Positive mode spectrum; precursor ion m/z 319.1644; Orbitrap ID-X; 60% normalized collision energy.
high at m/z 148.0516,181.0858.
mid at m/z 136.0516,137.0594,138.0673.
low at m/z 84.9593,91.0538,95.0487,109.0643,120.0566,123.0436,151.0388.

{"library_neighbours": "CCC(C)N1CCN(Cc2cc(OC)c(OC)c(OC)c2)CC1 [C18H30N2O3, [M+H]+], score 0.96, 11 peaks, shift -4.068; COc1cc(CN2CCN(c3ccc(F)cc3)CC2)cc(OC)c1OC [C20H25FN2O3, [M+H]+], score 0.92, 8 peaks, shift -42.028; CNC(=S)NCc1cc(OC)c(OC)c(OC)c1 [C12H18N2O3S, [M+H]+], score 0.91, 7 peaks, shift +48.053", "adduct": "[M+H]+", "neutral_mass": "318.1580", "formula": "C17H22N2O4", "rdbe": "8", "smiles": "COc1cc(CNCCOc2ccccn2)cc(OC)c1OC"}
